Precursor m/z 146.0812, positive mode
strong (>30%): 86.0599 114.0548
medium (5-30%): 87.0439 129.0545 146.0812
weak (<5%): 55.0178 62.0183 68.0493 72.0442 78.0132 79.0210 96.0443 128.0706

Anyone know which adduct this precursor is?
[M+H]+
Which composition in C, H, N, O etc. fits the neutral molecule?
C6H11NO3
Fragment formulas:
129.0545 C6H9O3+; 114.0548 C5H8NO2+; 86.0599 C4H8NO+
What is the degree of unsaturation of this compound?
2
Instrument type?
Orbitrap ID-X
CE:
NCE 15
